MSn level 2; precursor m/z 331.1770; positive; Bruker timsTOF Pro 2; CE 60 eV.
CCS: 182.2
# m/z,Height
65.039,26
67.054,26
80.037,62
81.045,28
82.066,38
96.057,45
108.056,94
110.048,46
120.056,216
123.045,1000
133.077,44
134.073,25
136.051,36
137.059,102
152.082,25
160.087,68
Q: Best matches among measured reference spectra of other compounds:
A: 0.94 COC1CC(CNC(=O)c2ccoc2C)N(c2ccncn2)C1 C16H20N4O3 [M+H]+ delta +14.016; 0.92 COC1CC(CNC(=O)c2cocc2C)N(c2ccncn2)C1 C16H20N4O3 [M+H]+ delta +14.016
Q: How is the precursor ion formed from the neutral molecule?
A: [M+H]+
Q: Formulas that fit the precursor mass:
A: C9H24ClFN8O2 (+0.7 ppm), C17H22N4O3 (+1.6 ppm), C12H22F4N4O2 (+5.6 ppm), C10H27N4O6P (+8.8 ppm); 39 CHNOPSFCl formulas within 10 ppm
Q: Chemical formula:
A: C17H22N4O3
Q: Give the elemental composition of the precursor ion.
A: C17H23N4O3+
Q: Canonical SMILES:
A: COC1CC(CNC(=O)c2c(C)coc2C)N(c2ccncn2)C1
